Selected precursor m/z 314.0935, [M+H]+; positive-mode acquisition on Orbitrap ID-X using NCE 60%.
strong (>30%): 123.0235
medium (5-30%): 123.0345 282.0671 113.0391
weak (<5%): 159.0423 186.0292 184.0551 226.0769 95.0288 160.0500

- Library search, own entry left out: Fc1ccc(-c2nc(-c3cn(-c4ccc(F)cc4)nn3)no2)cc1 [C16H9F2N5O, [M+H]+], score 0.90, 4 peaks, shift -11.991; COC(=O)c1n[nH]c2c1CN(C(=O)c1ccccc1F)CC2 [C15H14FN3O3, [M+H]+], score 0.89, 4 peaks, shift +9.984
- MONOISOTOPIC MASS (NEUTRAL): 313.0863
- Formulas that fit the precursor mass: C16H12FN3O3 (-0.1 ppm), C12H11N9S (+1.3 ppm), C17H16NO3P (-1.8 ppm), C12H16F4NO2P (+2.4 ppm), C9H9F2N9O2 (+4.8 ppm); 27 CHNOPSFCl formulas within 5 ppm
- Which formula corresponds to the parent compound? C16H12FN3O3
- Classification: Benzophenones
- Proposed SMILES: n1c(NC(=O)OC)[nH]c2cc(C(=O)c3ccc(F)cc3)ccc12
- Name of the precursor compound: Flubendazole
